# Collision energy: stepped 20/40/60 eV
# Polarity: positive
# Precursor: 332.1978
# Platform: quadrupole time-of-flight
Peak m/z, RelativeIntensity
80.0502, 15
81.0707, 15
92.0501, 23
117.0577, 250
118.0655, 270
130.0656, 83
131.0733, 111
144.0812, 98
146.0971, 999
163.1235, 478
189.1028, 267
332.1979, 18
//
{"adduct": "[M+H]+", "formula": "C18H25N3O3", "smiles": "O=C(NC1CCC(C(=O)O)CC1)NC(c1ccccn1)C1CCC1"}
